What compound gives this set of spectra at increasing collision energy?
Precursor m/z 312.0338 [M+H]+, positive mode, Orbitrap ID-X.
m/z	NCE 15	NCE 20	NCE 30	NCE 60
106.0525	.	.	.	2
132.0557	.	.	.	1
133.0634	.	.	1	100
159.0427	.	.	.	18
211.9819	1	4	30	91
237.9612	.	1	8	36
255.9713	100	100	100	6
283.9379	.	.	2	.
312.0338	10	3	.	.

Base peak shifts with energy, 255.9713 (C8H7BrN3O2+) first, then 133.0634 (C7H7N3+) at the top of the ramp.
FRAGMENTS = 255.9713 C8H7BrN3O2+, 237.9612 C8H5BrN3O+, 211.9819 C7H7BrN3+, 159.0427 C8H5N3O+, 133.0634 C7H7N3+
FORMULA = C12H14BrN3O2
SMILES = C(=O)(Nc1ccc2ncc(Br)n2c1)OC(C)(C)C
